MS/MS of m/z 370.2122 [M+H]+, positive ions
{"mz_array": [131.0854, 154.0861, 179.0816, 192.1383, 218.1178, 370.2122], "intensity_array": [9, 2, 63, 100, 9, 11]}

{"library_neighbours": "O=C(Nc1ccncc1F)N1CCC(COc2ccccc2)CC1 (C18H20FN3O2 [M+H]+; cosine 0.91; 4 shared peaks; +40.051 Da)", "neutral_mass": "369.2052", "formula": "C21H27N3O3", "precursor_ion": "C21H28N3O3+", "fragments": "218.1178 C13H16NO2+, 192.1383 C12H18NO+, 179.0816 C9H11N2O2+, 131.0854 C10H11+", "smiles": "O=C(NCc1noc2c1CCCC2)N1CCOC(CCc2ccccc2)C1", "instrument": "Orbitrap ID-X", "collision_energy": "NCE 20"}
